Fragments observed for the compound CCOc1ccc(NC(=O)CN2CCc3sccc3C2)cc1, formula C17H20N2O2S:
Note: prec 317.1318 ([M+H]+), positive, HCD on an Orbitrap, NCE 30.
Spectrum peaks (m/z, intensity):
{"peakList": [[123.026, 9], [150.091, 70], [152.053, 100], [207.113, 64], [317.132, 8]]}
